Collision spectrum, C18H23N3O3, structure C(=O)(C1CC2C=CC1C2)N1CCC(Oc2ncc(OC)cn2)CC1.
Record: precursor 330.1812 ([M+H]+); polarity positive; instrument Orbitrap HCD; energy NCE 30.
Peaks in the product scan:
Ion m/z|intensity [%]
84.080|100
93.069|6
121.064|12
127.050|34
138.091|80
204.138|15
264.135|7
330.183|5
